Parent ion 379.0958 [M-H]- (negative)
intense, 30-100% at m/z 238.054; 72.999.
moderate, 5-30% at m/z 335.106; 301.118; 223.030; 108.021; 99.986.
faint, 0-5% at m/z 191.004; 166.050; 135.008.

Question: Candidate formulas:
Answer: C15H22FO8P (-1.5 ppm), C18H21O7P (+1.5 ppm), C11H25ClN2O8S (+2.8 ppm), C17H20N2O6S (-3.0 ppm), C9H22ClFN6O5S (-3.7 ppm); 84 CHNOPSFCl formulas within 5 ppm
Question: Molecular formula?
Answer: C17H20N2O6S
Question: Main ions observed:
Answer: 335.106 C16H19N2O4S-; 301.118 C16H17N2O4-; 238.054 C11H12NO3S-; 166.050 C8H8NO3-; 108.021 C6H4O2-; 99.986 C3H2NOS-; 72.999 C2H3NS-
Question: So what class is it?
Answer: Organic acids and derivatives > Carboxylic acids and derivatives > Amino acids, peptides, and analogues
Question: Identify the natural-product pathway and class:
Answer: Amino acids and Peptides; β-lactams; Penicillins
Question: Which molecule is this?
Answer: methicillin
Question: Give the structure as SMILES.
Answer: COc1cccc(OC)c1C(=O)NC1C(=O)N2C1SC(C)(C)C2C(=O)O
Question: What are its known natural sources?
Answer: Tanacetum argenteum
Question: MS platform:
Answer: Orbitrap ID-X
Question: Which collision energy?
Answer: stepped or merged NCE 15/20/60
